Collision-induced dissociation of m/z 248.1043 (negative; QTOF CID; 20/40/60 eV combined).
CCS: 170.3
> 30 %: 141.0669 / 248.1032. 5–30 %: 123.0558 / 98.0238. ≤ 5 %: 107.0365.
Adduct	[M-H]-
Formula	C12H15N3O3
Smiles	CN1CC(C(=O)NCc2ncccc2O)CC1=O
